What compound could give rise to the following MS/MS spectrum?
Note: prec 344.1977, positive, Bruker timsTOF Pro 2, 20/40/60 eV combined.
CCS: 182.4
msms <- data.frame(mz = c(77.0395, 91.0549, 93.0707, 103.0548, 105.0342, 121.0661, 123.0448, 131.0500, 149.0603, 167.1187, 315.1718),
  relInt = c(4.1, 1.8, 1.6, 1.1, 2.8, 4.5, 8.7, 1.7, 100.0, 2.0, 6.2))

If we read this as [M+H]+, the neutral should be 344.1977 - 1.0073 = 343.1904 Da.
Considering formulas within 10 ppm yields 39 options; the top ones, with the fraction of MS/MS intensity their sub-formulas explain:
C12H25N9OS +0.4 ppm, 100%
C16H26FN3O4 -0.9 ppm, 100%
C19H25N3O3 +2.4 ppm, 100%
C9H23F2N9O3 +3.6 ppm, 100%
Coverage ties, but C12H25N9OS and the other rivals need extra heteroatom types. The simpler C19H25N3O3 is right (+2.4 ppm; RDBE 9).
Assign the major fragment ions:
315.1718 C18H23N2O3+, loss of CH3N
149.0603 C9H9O2+, loss of C10H17N3O
123.0448 C7H7O2+, loss of C12H19N3O
121.0661 C8H9O+, loss of C11H17N3O2
77.0395 C6H5+, loss of C13H21N3O3; phenyl
These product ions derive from CCn1nccc1C1OCCC1CNCc1ccc2c(c1)OCCO2, molecular formula C19H25N3O3.
